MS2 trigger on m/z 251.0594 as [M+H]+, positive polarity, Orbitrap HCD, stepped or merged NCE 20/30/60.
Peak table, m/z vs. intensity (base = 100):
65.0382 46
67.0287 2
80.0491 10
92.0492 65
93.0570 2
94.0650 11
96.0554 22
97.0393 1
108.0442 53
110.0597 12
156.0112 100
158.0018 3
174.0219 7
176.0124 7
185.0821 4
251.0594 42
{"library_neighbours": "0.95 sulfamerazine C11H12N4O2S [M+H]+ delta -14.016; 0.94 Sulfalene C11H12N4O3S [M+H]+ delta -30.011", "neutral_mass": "250.0524", "candidate_formulas": "C7H14ClF3N2S (+1.2 ppm), C10H10N4O2S (-1.3 ppm), C10H7F5N2 (-3.3 ppm), C18H6N2 (-3.9 ppm); 16 CHNOPSFCl formulas within 5 ppm", "formula": "C10H10N4O2S", "fragments": "156.0112 C6H6NO2S+; 96.0554 C4H6N3+; 94.0650 C6H8N+; 92.0492 C6H6N+", "name": "sulfadiazine", "smiles": "Nc1ccc(S(=O)(=O)Nc2ncccn2)cc1"}
